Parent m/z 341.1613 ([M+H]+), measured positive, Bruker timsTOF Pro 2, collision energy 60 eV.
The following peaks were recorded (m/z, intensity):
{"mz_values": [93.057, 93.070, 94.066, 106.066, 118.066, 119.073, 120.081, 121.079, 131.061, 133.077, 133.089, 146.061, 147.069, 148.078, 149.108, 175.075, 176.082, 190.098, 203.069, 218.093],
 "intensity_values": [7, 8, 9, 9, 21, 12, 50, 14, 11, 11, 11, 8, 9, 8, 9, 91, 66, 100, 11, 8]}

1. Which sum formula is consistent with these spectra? C18H20N4O3
2. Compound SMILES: COc1cccc(NC(=O)Cc2c(C)nc3c(c2C)c(=O)[nH]n3C)c1
